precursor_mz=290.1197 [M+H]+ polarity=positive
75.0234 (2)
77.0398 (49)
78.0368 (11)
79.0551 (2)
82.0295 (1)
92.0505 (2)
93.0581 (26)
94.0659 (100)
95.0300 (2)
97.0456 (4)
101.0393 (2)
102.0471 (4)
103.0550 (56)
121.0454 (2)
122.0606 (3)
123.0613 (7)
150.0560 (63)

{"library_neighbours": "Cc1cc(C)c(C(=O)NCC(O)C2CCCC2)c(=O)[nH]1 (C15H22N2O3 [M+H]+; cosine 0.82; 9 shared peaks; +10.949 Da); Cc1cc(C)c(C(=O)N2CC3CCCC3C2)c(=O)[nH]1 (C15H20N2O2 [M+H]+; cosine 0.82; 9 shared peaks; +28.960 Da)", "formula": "C16H16FNO3", "precursor_ion": "C16H17FNO3+", "rdbe": "9", "groups": "ester; benzene ring; pyridine; aryl fluoride", "smiles": "Cc1cc(C)c(C(=O)OCCc2ccccc2F)c(=O)[nH]1", "instrument": "Bruker timsTOF Pro 2", "collision_energy": "60 eV", "ccs": "160.7"}
